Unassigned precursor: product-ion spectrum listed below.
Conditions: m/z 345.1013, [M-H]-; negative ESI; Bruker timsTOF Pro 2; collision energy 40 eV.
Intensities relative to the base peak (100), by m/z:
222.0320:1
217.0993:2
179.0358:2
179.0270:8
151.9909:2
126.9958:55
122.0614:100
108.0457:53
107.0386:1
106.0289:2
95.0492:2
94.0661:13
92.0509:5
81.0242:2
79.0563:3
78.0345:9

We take [M-H]-, so the intact neutral weighs 345.1013 + 1.0073 = 346.1086 Da.
formula_candidates=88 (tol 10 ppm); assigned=C18H19ClN2O3; error=+0.5 ppm; rdbe=10
Explained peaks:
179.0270 C10H8ClO-, loss of C8H10N2O2
126.9958 C6H4ClO-, loss of C12H14N2O2
122.0614 C7H8NO-, loss of C11H10ClNO2
108.0457 C6H6NO-, loss of C12H12ClNO2
94.0661 C6H8N-, loss of C12H10ClNO3
92.0509 C6H6N-, loss of C12H12ClNO3
79.0563 C6H7-, loss of C12H11ClN2O3
78.0345 C5H4N-, loss of C13H14ClNO3
Candidate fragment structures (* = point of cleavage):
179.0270 *C1CCCOc2c(Cl)cccc21
126.9958 *Oc1c(*)cccc1Cl
122.0614 *Cn1cccc(C)c1=O
108.0457 *n1cccc(C)c1=O
Hit: N-(9-chloro-2,3,4,5-tetrahydro-1-benzoxepin-5-yl)-2-(3-methyl-2-oxo-1,2-dihydropyridin-1-yl)acetamide, C18H19ClN2O3, Cc1cccn(CC(=O)NC2CCCOc3c(Cl)cccc32)c1=O
